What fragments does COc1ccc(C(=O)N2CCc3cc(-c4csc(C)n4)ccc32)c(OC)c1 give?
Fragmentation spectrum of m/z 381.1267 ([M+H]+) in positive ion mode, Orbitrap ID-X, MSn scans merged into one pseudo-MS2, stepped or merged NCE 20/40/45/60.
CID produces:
51.0229 / 9%
65.0385 / 3%
77.0384 / 8% C6H5+
79.0177 / 16%
79.0540 / 3% C6H7+
92.0255 / 11% C6H4O+
94.0411 / 3% C6H6O+
95.0490 / 6% C6H7O+
105.0445 / 2%
107.0126 / 18%
109.0646 / 3% C7H9O+
122.0361 / 24% C7H6O2+
135.0439 / 5% C8H7O2+
150.0310 / 3% C8H6O3+
165.0546 / 100% C9H9O3+
215.0638 / 3% C12H11N2S+
381.1261 / 55% C21H21N2O3S+
